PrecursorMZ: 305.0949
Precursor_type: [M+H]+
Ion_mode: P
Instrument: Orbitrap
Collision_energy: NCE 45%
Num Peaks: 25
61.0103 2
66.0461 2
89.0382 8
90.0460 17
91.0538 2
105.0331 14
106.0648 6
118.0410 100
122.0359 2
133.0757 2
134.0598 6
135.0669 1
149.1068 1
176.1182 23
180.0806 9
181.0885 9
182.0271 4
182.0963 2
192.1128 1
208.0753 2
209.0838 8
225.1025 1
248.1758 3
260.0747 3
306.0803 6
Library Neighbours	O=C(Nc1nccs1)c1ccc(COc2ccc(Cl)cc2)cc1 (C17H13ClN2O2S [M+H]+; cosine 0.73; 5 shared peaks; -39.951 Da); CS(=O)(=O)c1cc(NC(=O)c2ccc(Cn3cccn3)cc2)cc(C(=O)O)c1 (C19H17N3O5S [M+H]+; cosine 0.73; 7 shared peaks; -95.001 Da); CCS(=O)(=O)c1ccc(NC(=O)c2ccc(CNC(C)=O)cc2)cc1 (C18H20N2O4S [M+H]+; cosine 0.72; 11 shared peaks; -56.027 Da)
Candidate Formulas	C15H16N2O3S (-1.8 ppm), C9H15F3N2O6 (-2.0 ppm), C16H17O4P (+3.9 ppm), C23H12O (-3.9 ppm); 32 CHNOPSFCl formulas within 5 ppm
Formula	C15H16N2O3S
Fragments	118.0410 C8H6O+; 105.0331 C7H5O+; 90.0460 C7H6+
Smiles	CS(=O)(=O)c1ccc(NCc2ccc(C(N)=O)cc2)cc1
